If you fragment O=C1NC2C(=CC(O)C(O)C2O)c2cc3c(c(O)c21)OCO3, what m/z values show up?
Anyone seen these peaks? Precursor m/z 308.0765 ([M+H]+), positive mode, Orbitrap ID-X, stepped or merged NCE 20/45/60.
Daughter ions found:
ProductMz RA %
248.0555  100
308.0768  90
186.0549  19
214.0500  16
218.0449  15
244.0607  13
190.0498  12
202.0497  9
242.0450  5
173.0232  5
172.0391  5
158.0598  5
230.0452  4
162.0546  4
174.0547  4
144.0442  4
243.0526  3
147.0436  3
146.0597  3
